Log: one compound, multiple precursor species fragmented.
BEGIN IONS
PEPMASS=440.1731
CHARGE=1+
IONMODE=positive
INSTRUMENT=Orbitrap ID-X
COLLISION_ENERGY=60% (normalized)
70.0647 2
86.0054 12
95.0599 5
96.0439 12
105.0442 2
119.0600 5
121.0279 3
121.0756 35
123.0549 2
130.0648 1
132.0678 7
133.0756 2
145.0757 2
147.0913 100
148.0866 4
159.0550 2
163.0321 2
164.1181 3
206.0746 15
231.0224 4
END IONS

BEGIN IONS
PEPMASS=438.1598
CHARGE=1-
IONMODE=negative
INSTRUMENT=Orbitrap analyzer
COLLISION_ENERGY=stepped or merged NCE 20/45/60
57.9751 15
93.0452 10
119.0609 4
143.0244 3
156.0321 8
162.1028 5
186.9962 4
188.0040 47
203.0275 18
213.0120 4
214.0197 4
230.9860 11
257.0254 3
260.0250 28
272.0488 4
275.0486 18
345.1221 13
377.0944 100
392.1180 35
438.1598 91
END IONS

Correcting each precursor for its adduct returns 439.1658 from 440.1731 as [M+H]+, 439.1671 from 438.1598 as [M-H]-.
{"formula": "C22H25N5O3S", "fragments": "from the [M-H]- precursor, 392.1180 C20H18N5O2S-, 275.0486 C13H11N2O3S-, 203.0275 C10H7N2OS-, 93.0452 C5H5N2-, 57.9751 CNS-", "name": "ETHYL 5-METHOXY-3-{[4-(PYRIDIN-2-YL)PIPERAZINE-1-CARBOTHIOYL]AMINO}-1H-INDOLE-2-CARBOXYLATE", "smiles": "CCOC(=O)c1[nH]c2ccc(OC)cc2c1NC(=S)N1CCN(c2ccccn2)CC1"}
